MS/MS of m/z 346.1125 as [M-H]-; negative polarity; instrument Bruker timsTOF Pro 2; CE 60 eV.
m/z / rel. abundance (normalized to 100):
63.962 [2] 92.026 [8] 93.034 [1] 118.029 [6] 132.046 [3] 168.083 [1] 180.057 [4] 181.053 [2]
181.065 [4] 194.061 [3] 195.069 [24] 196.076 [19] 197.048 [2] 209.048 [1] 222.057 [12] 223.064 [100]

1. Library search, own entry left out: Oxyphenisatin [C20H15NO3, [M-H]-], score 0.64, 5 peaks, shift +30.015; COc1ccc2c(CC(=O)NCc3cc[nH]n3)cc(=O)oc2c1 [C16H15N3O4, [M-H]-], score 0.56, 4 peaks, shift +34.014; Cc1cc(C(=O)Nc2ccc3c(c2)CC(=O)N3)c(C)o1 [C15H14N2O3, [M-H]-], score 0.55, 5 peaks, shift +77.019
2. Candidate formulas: C18H21NO4S (+1.9 ppm), C9H22ClN5O7 (-2.9 ppm), C15H23Cl2N3O2 (+8.8 ppm), C13H25ClF2NO3P (-8.9 ppm); 71 CHNOPSFCl formulas within 10 ppm
3. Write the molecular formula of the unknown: C18H21NO4S
4. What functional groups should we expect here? amide, sulfone, methoxy, benzene ring
5. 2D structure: COc1ccc(C(=O)Nc2cccc(CS(=O)(=O)C(C)C)c2)cc1
